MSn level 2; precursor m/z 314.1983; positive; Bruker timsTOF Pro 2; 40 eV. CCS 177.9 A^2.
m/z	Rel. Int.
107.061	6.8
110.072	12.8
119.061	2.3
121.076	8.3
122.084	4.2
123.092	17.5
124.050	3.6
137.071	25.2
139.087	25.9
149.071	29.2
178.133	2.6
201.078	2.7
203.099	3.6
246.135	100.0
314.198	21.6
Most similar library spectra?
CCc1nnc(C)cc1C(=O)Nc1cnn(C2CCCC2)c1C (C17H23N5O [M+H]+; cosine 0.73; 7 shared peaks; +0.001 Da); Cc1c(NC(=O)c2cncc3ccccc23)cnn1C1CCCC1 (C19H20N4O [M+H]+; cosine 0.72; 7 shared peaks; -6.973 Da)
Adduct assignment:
[M+H]+
What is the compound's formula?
C17H23N5O
Assign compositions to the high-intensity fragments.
246.135 C12H16N5O+, 149.071 C8H9N2O+, 137.071 C7H9N2O+
Compound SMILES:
N(C(=O)c1cnccc1N(C)C)c1cnn(C2CCCC2)c1C
Identify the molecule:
N-(1-cyclopentyl-5-methyl-1H-pyrazol-4-yl)-4-(dimethylamino)pyridine-3-carboxamide
